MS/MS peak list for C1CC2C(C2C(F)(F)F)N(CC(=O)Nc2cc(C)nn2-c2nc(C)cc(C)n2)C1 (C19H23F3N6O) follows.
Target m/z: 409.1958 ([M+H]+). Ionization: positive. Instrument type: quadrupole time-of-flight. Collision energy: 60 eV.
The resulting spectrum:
moz <- c(230.105, 204.126, 178.085, 176.069, 162.054, 150.054, 130.047, 123.080, 123.042, 95.073, 94.066, 80.050)
RelativeIntensity <- c(5, 11, 100, 4, 3, 13, 5, 2, 3, 6, 8, 4)
Collision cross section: 191.8
